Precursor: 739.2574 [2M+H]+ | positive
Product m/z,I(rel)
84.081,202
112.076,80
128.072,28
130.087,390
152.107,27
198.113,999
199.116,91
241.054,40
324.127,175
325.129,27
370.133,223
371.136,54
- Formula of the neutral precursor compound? C17H23NO6S
- Formula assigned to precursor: C34H47N2O12S2+
- Assign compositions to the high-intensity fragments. 370.133 C17H24NO6S+, 198.113 C10H16NO3+, 130.087 C6H12NO2+
- What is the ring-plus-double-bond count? 7
- Does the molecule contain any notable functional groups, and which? carboxylic acid; amide; sulfone; benzene ring; pyrrolidine
- Suggested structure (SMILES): O=S(C)(=O)c1ccc(OCCCC(=O)N2CCC(C)(C(=O)O)C2)cc1
- Instrument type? Bruker timsTOF Pro 2
- Energy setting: 60 eV
- Collision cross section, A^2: 252.8
